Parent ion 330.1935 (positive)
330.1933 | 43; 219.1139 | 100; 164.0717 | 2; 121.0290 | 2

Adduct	[M+H]+
Formula	C17H23N5O2
Fragments	219.1139 C12H15N2O2+
Smiles	CCn1c(C)nnc1CN1CCN(C(=O)c2cccc(O)c2)CC1
Instrument	Bruker timsTOF Pro 2
Collision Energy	20 eV
